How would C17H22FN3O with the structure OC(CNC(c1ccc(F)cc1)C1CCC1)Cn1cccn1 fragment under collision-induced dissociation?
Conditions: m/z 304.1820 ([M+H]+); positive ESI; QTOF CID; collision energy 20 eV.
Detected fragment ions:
+++ 30-100%:
109.0451 163.0923
++ 5-30%:
125.0713 142.0979 167.1183 304.1823
+ 0-5%:
67.0545
Collision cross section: 170.0
